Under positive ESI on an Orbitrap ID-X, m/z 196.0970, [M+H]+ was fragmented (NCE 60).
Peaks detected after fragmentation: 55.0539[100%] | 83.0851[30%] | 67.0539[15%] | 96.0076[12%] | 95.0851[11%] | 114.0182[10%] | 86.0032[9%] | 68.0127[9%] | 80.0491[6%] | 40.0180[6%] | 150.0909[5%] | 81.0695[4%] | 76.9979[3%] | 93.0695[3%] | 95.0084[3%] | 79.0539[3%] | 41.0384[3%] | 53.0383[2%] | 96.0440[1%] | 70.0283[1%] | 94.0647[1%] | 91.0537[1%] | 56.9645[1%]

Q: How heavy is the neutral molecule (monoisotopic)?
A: 195.0895
Q: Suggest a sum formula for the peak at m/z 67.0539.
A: C5H7+
Q: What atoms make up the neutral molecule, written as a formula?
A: C10H13NO3
Q: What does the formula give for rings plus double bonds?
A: 5
Q: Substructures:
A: carboxylic acid
Q: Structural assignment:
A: O=C(O)c1coc(C2CCCCC2)n1
